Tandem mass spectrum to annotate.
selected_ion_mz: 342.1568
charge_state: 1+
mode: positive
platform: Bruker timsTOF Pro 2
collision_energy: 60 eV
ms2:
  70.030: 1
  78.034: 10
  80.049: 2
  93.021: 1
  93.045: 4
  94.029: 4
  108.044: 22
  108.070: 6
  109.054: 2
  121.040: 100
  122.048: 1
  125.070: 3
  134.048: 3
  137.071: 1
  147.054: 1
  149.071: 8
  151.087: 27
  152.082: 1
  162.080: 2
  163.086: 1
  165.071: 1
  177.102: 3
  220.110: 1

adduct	[M+H]+
formula	C17H19N5O3
smiles	N1(C(=O)C(=O)Nc2cccnc2)CCN(c2cc(OC)ccn2)CC1
name	2-[4-(4-methoxypyridin-2-yl)piperazin-1-yl]-2-oxo-N-(pyridin-3-yl)acetamide
